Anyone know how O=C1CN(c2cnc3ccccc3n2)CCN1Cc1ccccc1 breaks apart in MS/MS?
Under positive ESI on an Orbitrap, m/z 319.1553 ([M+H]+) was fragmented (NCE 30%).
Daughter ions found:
<peaks>
91.0541,100 [C7H7+]
134.0963,30 [C9H12N+]
158.0712,4 [C9H8N3+]
172.0869,8 [C10H10N3+]
186.1025,29 [C11H12N3+]
227.0926,5 [C12H11N4O+]
291.1604,6 [C18H19N4+]
319.1551,17 [C19H19N4O+]
</peaks>
